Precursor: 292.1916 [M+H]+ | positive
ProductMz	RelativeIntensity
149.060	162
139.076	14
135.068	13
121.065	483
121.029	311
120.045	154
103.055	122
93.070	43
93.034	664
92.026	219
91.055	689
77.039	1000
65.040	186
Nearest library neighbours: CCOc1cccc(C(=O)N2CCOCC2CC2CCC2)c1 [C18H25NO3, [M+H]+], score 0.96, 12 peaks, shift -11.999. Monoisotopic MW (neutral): 291.1834. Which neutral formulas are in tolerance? C14H26FNO4 (-0.9 ppm), C17H25NO3 (+3.0 ppm), C15H22FN5 (-5.5 ppm); 10 CHNOPSFCl formulas within 10 ppm. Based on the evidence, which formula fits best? C17H25NO3. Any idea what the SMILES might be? CCOc1cccc(C(=O)N2CCOCC2CC(C)C)c1. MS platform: Bruker timsTOF Pro 2. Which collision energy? 60 eV.
